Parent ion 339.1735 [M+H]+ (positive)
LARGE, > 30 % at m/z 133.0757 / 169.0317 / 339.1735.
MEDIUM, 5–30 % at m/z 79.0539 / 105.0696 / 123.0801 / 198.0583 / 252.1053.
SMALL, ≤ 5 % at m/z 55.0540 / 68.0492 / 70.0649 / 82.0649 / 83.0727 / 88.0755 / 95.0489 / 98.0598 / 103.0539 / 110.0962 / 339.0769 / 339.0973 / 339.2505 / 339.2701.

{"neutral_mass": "338.1664", "formula": "C17H26N2O3S", "fragments": "198.0583 C9H12NO2S+, 169.0317 C8H9O2S+, 123.0801 C8H11O+", "smiles": "CCc1ccc(S(=O)(=O)N2CCC(N3CCC(O)C3)CC2)cc1", "instrument": "Orbitrap ID-X", "collision_energy": "merged NCE 20/45/60"}
